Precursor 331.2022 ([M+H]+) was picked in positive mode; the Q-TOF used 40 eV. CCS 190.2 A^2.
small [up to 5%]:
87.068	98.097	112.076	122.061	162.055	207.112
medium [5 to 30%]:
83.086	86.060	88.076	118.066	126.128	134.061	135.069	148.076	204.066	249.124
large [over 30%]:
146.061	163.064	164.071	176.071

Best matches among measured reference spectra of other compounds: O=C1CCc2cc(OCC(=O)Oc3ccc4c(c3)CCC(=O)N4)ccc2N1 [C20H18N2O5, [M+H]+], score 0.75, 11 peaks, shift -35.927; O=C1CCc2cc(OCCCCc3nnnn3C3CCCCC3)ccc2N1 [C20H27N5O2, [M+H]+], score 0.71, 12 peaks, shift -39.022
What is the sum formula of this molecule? C19H26N2O3
Formula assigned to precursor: C19H27N2O3+
Enter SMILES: CCN(C(=O)COc1ccc2c(c1)NC(=O)CC2)C1CCCCC1
